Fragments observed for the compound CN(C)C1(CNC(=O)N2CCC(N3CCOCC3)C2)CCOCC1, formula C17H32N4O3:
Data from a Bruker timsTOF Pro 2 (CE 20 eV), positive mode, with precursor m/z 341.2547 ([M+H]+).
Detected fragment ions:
(341.2552,100) C17H33N4O3+; (185.1291,79) C9H17N2O2+; (296.1970,32) C15H26N3O3+; (157.1343,23) C8H17N2O+; (183.1128,4) C9H15N2O2+
